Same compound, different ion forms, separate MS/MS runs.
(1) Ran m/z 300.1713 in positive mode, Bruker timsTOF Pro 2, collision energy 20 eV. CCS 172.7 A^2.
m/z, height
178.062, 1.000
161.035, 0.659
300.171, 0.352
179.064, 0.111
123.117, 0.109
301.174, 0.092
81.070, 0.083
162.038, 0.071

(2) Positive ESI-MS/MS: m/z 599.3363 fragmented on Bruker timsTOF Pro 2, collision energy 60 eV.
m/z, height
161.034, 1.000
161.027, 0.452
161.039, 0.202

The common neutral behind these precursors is 299.1640 from 300.1713 as [M+H]+, 299.1645 from 599.3363 as [2M+H]+.
- Write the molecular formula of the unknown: C17H21N3O2
- Main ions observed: from the [M+H]+ precursor, 178.062 C8H8N3O2+, 161.035 C8H5N2O2+, 123.117 C9H15+, 81.070 C6H9+
- Structure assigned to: N-{bicyclo[3.3.1]nonan-9-yl}-5-hydroxy-1H-indazole-3-carboxamide
- What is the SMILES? O=C(NC1C2CCCC1CCC2)c1n[nH]c2ccc(O)cc12
